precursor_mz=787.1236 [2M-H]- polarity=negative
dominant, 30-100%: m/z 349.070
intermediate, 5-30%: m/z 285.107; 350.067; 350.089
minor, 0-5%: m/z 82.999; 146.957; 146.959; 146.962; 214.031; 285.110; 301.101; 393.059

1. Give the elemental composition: C17H18N2O5S2
2. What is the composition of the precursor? C34H35N4O10S4-
3. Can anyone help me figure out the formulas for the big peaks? 146.957 C4H3O2S2-
4. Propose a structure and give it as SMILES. c1(C)cccc(C(=O)N2CCCC2)c1NS(=O)(=O)c1csc(C(=O)O)c1
5. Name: 4-{[2-methyl-6-(pyrrolidine-1-carbonyl)phenyl]sulfamoyl}thiophene-2-carboxylic acid
6. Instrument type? Bruker timsTOF Pro 2
7. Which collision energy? 60 eV
8. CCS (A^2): 259.4
